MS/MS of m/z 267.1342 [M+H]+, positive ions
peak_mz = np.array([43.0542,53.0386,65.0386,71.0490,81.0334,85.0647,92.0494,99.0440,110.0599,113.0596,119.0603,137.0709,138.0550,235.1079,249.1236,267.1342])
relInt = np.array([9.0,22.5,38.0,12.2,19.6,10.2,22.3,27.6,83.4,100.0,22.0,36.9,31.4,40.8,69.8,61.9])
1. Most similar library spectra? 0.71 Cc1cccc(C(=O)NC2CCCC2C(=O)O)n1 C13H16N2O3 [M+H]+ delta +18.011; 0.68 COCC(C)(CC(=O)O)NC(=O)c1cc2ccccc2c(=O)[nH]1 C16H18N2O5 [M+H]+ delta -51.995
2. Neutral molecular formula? C13H18N2O4
3. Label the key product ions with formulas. 249.1236 C13H17N2O3+, 235.1079 C12H15N2O3+, 113.0596 C6H9O2+, 110.0599 C6H8NO+, 65.0386 C5H5+
4. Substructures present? carboxylic acid, amide, methoxy, pyridine
5. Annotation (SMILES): COCC(C)(CC(=O)O)NC(=O)c1cccc(C)n1
6. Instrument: Orbitrap ID-X, MSn scans merged into one pseudo-MS2
7. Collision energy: stepped or merged NCE 15/20/30/40/60
